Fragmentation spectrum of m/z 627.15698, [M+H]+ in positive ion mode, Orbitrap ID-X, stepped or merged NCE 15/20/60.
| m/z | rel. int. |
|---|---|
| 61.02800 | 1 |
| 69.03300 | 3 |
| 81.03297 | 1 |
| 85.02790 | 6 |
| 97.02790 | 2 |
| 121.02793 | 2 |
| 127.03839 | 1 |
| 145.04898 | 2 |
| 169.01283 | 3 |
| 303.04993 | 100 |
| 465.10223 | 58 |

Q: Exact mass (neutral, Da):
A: 626.1483
Q: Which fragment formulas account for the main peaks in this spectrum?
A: 465.10223 C21H21O12+; 303.04993 C15H11O7+; 85.02790 C4H5O2+
Q: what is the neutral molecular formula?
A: C27H30O17
Q: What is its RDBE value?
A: 13
Q: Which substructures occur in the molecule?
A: phenol, alcohol, glycoside, benzene ring
Q: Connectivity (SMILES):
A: O=c1c(OC2OC(CO)C(O)C(O)C2O)c(-c2ccc(O)cc2)oc2c(OC3OC(CO)C(O)C(O)C3O)c(O)cc(O)c12
Q: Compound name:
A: Linocinamarin
